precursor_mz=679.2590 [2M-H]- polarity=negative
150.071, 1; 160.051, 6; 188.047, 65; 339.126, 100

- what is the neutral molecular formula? C18H17FN4O2
- Give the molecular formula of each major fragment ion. 339.126 C18H16FN4O2-, 188.047 C9H6N3O2-, 160.051 C8H6N3O-
- Write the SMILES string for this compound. c12ccnn1c(=O)c(CC(=O)N1CCCc3ccc(F)cc31)c(C)[nH]2
- Which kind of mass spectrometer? Bruker timsTOF Pro 2
- Collision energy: 20/40/60 eV combined
- CCS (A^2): 248.6
